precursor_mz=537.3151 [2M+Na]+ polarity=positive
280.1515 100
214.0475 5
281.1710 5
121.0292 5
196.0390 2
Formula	C13H23NO4
Fragments	280.1515 C13H23NNaO4+; 121.0292 C7H5O2+
Rdbe	3
Groups	amide, alcohol, methoxy, pyrrolidine
Smiles	COC1CC(CO)N(C(=O)C2CC(OCC)C2)C1
Instrument	Bruker timsTOF Pro 2
Collision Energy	60 eV
Ccs	225.3
